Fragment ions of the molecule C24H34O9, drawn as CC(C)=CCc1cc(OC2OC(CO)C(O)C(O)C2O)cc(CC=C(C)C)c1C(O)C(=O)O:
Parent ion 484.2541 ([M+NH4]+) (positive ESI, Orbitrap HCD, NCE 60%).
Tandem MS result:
+++ (30-100%): m/z 69.0332 [C4H5O+]; 69.0696 [C5H9+]; 85.0281 [C4H5O2+]; 97.0281 [C5H5O2+]; 143.0854; 147.0439; 157.1009; 173.0961 [C12H13O+]; 175.0391; 185.0962 [C13H13O+]; 199.1117 [C14H15O+]; 213.0910 [C14H13O2+]; 231.1017 [C14H15O3+]
++ (5-30%): m/z 119.0489; 142.0775; 145.1012; 165.0546; 171.0805 [C12H11O+]; 203.1067 [C13H15O2+]; 217.0860 [C13H13O3+]
